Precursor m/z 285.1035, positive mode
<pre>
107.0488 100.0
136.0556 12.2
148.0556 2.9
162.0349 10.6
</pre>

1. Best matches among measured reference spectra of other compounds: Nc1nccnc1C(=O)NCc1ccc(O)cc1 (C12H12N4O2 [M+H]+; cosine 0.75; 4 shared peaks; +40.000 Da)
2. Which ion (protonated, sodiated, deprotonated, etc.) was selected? [M+H]+
3. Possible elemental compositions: C16H13FN2O2 (+0.4 ppm), C9H21N2O4PS (+0.9 ppm), C11H13F5N2O (+5.0 ppm); 16 CHNOPSFCl formulas within 5 ppm
4. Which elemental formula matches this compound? C16H13FN2O2
5. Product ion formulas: 162.0349 C9H5FNO+; 136.0556 C8H7FN+; 107.0488 C7H7O+
6. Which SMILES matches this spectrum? O=C(NCc1cccc(O)c1)c1cc2cc(F)ccc2[nH]1
7. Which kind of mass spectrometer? Orbitrap ID-X
8. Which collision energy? NCE 30%
